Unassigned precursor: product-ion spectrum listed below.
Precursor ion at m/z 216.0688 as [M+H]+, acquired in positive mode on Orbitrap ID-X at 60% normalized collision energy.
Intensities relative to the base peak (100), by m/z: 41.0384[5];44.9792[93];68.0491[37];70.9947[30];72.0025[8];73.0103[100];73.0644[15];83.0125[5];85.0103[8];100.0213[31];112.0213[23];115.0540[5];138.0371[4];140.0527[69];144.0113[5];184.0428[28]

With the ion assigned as [M+H]+, the free molecule has mass 216.0688 - 1.0073 = 215.0615.
6 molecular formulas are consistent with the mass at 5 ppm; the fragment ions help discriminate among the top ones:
C9H13NO3S -0.4 ppm, 99%
C7H15F2NS2 +0.6 ppm, 44%
C7H7F2N5O -1.6 ppm, 17%
C9H13NO3S explains m/z 184.0428 as C8H10NO2S+, a fragment for which C7H15F2NS2 has no subformula.
Of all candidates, C9H13NO3S explains the product ions best (-0.4 ppm, RDBE 4).
Going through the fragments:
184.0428 C8H10NO2S+, loss of methanol (CH4O)
144.0113 C5H6NO2S+, loss of C4H8O
140.0527 C7H10NS+, loss of C2H4O3
138.0371 C7H8NS+, loss of C2H6O3
100.0213 C4H6NS+, loss of C5H8O3
73.0644 C4H9O+, loss of C5H5NO2S
41.0384 C3H5+, loss of C6H9NO3S
The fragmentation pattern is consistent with COC(C)(C)c1nc(C)c(C(=O)O)s1, formula C9H13NO3S.
